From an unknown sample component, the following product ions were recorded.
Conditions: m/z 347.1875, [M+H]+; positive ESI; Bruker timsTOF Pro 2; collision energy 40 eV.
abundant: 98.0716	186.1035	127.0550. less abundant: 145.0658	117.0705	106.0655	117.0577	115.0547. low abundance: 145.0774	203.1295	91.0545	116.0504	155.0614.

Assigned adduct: [M+H]+. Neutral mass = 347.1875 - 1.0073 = 346.1802 Da.
Mass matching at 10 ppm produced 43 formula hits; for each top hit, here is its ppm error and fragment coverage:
C18H23FN4O2 -0.8 ppm, 100%
C9H25F2N8O2P -1.1 ppm, 85%
C21H22N4O +2.5 ppm, 100%
C14H19FN10 +6.9 ppm, 93%
C18H26N4OS -7.2 ppm, 100%
Parsimony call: C21H22N4O (+2.5 ppm, RDBE 13) beats C18H23FN4O2, which covers the fragments equally but needs more heteroatom kinds.
With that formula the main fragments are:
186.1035 C11H12N3+, loss of C10H11NO
145.0658 C10H9O+, loss of C11H14N4
127.0550 C10H7+, loss of C11H16N4O
117.0705 C9H9+, loss of C12H14N4O
117.0577 C8H7N+, loss of C13H16N3O
106.0655 C7H8N+, loss of C14H15N3O
98.0716 C4H8N3+, loss of C17H15NO
Candidate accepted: Cc1nnc(C(NC(=O)C2CC2c2ccccc2)c2ccccc2)n1C, C21H22N4O.
